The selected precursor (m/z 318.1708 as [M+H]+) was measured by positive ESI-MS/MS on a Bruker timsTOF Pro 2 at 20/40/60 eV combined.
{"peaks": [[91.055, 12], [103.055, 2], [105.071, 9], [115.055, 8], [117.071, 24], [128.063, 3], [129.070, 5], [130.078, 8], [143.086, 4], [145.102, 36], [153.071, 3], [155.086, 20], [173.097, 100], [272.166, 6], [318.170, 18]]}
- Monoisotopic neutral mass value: 317.1627
- Fragment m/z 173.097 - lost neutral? C6H11NO3
- Assigned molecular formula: C18H23NO4
- What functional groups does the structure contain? carboxylic acid; amide; benzene ring; morpholine
- Proper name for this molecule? 2-methyl-4-{6,7,8,9-tetrahydro-5H-benzo[7]annulene-1-carbonyl}morpholine-2-carboxylic acid
- Canonical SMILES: CC1(C(=O)O)CN(C(=O)c2cccc3c2CCCCC3)CCO1
